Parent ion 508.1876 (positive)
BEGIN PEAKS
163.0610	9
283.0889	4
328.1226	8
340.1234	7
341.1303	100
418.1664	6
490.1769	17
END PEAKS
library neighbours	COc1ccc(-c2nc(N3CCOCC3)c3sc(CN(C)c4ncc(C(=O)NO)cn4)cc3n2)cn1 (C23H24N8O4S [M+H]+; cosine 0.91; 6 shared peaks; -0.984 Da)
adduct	[M+H]+
neutral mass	507.1801
formula	C23H25N9O3S
neutral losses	H2O (water) to 490.1769
rdbe	16
groups	amide, pyridine, morpholine, thiophene, pyrimidine
smiles	c1c(CN(C)c2ncc(C(=O)NO)cn2)sc2c(N3CCOCC3)nc(-c3ccc(NC)nc3)nc12
instrument	Orbitrap ID-X
collision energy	NCE 45
